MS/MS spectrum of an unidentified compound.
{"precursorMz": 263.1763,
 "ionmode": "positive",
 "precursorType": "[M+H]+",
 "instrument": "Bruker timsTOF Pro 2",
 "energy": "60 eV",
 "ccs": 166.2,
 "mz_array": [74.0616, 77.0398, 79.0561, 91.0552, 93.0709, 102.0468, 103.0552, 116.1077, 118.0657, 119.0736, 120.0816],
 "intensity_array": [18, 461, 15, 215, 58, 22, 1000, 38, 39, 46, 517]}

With [M+H]+ as the ion type, we get M = 263.1763 - 1.0073 = 262.1690.
With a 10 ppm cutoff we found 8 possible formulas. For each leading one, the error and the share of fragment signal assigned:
C12H23FN2O3 -0.9 ppm, 21%
C15H22N2O2 +3.4 ppm, 99%
C8H19FN8O +9.3 ppm, 26%
Fragment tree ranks C15H22N2O2 first (+3.4 ppm, RDBE 6).
Annotated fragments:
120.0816 C8H10N+, loss of C7H13NO2; phenylalanine immonium
119.0736 C8H9N+, loss of C7H14NO2
118.0657 C8H8N+, loss of C7H15NO2
116.1077 C6H14NO+, loss of C9H9NO
103.0552 C8H7+, loss of C7H16N2O2
93.0709 C7H9+, loss of C8H14N2O2
91.0552 C7H7+, loss of C8H16N2O2; benzyl/tropylium
77.0398 C6H5+, loss of C9H18N2O2; phenyl
Verdict: 2-amino-1-(2-ethylmorpholin-4-yl)-3-phenylpropan-1-one, formula C15H22N2O2, SMILES CCC1CN(C(=O)C(N)Cc2ccccc2)CCO1.
